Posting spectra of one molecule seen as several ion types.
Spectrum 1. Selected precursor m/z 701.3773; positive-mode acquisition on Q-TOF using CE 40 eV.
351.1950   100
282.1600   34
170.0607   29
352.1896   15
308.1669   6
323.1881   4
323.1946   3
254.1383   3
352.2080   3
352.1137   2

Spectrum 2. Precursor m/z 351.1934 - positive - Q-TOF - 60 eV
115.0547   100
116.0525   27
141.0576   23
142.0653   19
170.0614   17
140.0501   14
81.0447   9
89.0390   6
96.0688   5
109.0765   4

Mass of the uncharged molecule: 350.1850 from 701.3773 as [2M+H]+, 350.1861 from 351.1934 as [M+H]+.
Formula	C19H22N6O
Fragments	from the [2M+H]+ precursor, 351.1950 C19H23N6O+; 282.1600 C17H20N3O+; 170.0607 C11H8NO+
Smiles	CN(C)C1CN(C(=O)c2ccc(C3(C#N)CC3)cc2)CC1n1ccnn1
